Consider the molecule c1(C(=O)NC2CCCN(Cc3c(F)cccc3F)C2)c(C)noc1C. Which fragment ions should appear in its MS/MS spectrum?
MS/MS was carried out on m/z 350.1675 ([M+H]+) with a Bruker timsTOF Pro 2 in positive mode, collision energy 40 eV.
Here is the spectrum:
82.0297 (52), 124.0401 (74, C6H6NO2+), 127.0360 (999, C7H5F2+), 165.1034 (31), 207.1138 (103, C11H15N2O2+), 210.1098 (380, C12H14F2N+)
Ion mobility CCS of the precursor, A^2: 184.3
